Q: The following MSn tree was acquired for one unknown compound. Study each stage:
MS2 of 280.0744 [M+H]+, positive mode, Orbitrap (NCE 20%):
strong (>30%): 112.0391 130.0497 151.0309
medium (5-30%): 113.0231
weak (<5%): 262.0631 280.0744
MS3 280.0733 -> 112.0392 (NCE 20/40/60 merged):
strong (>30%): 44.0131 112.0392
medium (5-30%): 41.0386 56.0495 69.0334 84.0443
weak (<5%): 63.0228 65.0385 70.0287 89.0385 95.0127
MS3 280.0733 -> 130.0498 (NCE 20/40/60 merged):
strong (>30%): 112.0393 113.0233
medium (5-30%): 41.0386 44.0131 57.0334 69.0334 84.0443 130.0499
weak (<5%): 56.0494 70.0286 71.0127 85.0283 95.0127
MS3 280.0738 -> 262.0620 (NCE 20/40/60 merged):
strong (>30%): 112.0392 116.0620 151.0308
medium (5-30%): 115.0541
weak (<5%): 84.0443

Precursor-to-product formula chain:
C14H15ClNO3+ -(C9H9ClO)-> C5H6NO2+
C14H15ClNO3+ -(C9H7Cl)-> C5H8NO3+
C14H15ClNO3+ -(H2O)-> C14H13ClNO2+
1. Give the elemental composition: C14H14ClNO3
2. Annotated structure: O=C(O)C1CC1C(=O)NC1CCc2c(Cl)cccc21
3. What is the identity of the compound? 2-[(4-chloro-2,3-dihydro-1H-inden-1-yl)carbamoyl]cyclopropane-1-carboxylic acid
